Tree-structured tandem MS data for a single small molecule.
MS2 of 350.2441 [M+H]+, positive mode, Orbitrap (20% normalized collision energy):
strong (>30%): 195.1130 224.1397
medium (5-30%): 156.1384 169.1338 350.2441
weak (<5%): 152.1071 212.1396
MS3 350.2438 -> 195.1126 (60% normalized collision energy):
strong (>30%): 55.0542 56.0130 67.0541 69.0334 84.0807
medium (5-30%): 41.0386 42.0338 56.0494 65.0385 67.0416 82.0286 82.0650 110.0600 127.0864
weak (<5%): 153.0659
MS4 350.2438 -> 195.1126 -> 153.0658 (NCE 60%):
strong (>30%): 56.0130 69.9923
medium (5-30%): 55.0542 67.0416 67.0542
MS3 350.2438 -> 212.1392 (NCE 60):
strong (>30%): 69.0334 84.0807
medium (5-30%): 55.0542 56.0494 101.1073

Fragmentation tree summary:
C19H32N3O3+ -(C9H17NO)-> C10H15N2O2+ -(C3H6)-> C7H9N2O2+
C19H32N3O3+ -(C9H14O)-> C10H18N3O2+
1. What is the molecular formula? C19H31N3O3
2. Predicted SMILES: C1CC1C(=O)N1CCC(NC(=O)NCC(C)(C)C2=CCOCC2)CC1
